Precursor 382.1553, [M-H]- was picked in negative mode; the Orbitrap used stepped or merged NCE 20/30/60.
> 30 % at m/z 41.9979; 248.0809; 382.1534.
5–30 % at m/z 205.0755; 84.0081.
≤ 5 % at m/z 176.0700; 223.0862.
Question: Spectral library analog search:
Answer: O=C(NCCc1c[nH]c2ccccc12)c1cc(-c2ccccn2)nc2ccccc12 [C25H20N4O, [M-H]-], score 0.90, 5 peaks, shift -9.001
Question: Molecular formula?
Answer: C24H21N3O2
Question: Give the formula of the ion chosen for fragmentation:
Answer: C24H20N3O2-
Question: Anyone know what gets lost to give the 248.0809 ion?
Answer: C9H10O
Question: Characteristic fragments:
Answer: 41.9979 = cyanate
Question: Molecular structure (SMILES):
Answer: O=C(NC(CO)Cc1ccccc1)c1cc(-c2ccccn2)nc2ccccc12
